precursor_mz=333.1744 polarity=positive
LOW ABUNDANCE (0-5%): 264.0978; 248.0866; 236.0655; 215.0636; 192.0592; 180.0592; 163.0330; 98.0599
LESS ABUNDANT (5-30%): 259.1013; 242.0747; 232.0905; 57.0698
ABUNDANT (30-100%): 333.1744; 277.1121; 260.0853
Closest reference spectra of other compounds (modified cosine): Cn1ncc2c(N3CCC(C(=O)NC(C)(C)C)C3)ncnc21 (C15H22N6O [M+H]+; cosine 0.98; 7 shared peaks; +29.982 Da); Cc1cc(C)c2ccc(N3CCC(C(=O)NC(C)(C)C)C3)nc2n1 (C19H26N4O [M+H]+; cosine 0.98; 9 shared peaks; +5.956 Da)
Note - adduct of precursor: [M+H]+
Molecular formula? C17H24N4OS
Fragmentation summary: 277.1121 C13H17N4OS+, 260.0853 C13H14N3OS+, 57.0698 C4H9+
What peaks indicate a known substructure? 57.0698 = butyl cation
SMILES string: c12cc(CC)sc1ncnc2N1CCC(C(=O)NC(C)(C)C)C1
MS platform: Orbitrap ID-X
Collision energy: 45% (normalized)
